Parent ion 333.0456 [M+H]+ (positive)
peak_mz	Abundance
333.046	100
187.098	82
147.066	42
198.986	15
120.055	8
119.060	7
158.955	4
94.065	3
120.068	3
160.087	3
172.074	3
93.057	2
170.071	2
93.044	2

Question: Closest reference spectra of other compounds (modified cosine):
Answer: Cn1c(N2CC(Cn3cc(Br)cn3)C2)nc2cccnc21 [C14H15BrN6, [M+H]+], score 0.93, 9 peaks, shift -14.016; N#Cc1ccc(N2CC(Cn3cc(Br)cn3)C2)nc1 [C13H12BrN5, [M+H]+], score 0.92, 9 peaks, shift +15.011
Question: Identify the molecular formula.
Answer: C13H13BrN6
Question: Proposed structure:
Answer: Brc1cnn(CC2CN(c3nccn4nccc34)C2)c1
Question: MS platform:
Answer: Orbitrap ID-X
Question: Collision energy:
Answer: merged NCE 20/45/60
